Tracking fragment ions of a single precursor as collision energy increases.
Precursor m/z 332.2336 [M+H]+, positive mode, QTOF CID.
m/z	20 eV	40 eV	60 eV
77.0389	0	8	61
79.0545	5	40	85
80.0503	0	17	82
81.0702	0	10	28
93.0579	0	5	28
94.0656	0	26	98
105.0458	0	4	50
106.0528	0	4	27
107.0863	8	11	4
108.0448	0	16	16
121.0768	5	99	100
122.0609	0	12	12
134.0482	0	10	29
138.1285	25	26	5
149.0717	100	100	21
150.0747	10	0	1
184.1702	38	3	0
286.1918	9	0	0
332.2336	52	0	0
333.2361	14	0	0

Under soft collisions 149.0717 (C8H9N2O+) leads; under hard collisions 121.0768 (C7H9N2+) leads.
Which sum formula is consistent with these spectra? C19H29N3O2. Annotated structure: CCOC1CC(N(C)C(=O)C2CC2c2cnn(C)c2)C12CCCC2.
